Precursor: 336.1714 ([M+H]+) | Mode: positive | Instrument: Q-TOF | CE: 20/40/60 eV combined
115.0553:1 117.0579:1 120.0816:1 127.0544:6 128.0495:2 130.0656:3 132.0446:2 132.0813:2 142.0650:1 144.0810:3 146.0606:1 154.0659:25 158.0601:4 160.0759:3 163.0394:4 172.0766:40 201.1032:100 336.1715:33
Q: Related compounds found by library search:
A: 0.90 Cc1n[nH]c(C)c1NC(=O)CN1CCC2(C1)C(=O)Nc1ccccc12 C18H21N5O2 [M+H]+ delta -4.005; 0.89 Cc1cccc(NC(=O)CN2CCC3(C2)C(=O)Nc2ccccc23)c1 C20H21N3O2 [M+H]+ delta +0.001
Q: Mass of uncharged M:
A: 335.1634
Q: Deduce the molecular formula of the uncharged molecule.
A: C20H21N3O2
Q: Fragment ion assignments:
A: 201.1032 C12H13N2O+, 172.0766 C11H10NO+, 158.0601 C10H8NO+, 154.0659 C11H8N+, 127.0544 C10H7+
Q: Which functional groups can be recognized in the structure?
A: amide, lactam, tertiary amine, benzene ring, pyrrolidine
Q: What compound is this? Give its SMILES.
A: Cc1ccccc1NC(=O)CN1CCC2(C1)C(=O)Nc1ccccc12
